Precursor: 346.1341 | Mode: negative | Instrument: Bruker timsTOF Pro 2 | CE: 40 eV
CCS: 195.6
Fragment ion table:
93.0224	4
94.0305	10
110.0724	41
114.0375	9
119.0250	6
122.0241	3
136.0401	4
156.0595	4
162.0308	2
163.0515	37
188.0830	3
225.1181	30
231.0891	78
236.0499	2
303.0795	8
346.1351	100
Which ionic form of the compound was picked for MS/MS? [M-H]-
What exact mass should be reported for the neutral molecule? 347.1416
Looking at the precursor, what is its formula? C16H20N5O2S-
Can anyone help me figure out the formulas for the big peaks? 225.1181 C10H17N4S-, 163.0515 C8H7N2O2-, 94.0305 C5H4NO-
Which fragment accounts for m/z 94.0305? C5H4NO-
Mass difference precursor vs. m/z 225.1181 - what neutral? C6H3NO2
Composition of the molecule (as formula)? C16H21N5O2S
Unsaturation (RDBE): 9
Detected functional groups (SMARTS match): amide, aniline nitrogen, pyridine, piperazine
Best-matching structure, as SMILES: CC(C)Cc1nsc(N2CCN(C(=O)c3ccc(=O)[nH]c3)CC2)n1
